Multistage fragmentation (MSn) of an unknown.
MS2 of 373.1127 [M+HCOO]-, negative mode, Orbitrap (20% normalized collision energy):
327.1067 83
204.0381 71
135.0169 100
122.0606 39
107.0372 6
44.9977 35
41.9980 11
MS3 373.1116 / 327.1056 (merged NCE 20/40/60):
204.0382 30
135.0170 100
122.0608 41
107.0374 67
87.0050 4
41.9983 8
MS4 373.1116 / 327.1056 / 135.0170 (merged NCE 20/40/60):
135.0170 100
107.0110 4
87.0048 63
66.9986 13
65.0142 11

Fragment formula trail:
C15H16F3N4O4-, minus CH2O2 gives C14H14F3N4O2-, minus C10H12N2O2 gives C4H2F3N2-
Which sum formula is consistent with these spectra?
C14H15F3N4O2
Identify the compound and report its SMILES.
COc1cccc(NC(=O)NCCn2ccc(C(F)(F)F)n2)c1
